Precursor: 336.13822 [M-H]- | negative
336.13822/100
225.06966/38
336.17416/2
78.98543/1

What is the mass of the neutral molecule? 337.1460
What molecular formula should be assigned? C16H23N3O3S
Connectivity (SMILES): N(c1cccc2c1CCN(C(=O)NCC1CCC1)C2)S(C)(=O)=O
Instrument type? Orbitrap ID-X
Energy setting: NCE 20%
